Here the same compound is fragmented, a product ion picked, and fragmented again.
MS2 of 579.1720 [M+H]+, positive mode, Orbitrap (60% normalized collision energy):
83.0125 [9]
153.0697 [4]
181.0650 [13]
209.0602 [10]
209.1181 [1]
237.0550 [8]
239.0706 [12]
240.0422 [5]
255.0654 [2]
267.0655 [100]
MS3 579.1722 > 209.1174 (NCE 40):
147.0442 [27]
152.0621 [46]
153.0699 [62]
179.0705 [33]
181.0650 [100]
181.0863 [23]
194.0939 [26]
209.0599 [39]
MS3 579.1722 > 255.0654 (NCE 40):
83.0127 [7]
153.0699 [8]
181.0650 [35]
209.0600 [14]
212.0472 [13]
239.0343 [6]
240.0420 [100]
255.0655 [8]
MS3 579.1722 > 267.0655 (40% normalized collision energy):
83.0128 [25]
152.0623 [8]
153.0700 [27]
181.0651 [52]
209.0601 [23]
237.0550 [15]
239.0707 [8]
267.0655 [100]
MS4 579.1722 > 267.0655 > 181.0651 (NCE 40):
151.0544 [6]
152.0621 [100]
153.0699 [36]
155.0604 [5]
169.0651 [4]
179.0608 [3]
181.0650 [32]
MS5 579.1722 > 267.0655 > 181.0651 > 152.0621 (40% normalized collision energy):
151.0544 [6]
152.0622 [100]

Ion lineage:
C27H31O14+ -(C12H20O10)-> C15H11O4+
C27H31O14+ -(C11H20O10)-> C16H11O4+
{"formula": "C27H30O14", "class": "Anthracenes / Anthraquinones", "smiles": "COc1c(CO)c(OC2OC(COC3OCC(O)C(O)C3O)C(O)C(O)C2O)cc2c1C(=O)c1ccccc1C2=O", "name": "damnacanthol-3-O-beta-primeveroside"}
